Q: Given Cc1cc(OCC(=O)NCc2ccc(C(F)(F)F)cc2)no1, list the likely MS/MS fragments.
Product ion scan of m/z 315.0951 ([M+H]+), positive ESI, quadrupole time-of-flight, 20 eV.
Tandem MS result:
(85.029 3)
(100.040 5) <C4H6NO2+>
(112.040 45) <C5H6NO2+>
(140.035 59) <C6H6NO3+>
(159.042 100) <C8H6F3+>
(175.037 5)
(188.069 7) <C9H9F3N+>
(196.057 3)
(216.064 37) <C10H9F3NO+>
(240.064 15)
(258.075 33)
(297.086 4) <C14H12F3N2O2+>
(298.074 2)
(315.096 65) <C14H14F3N2O3+>
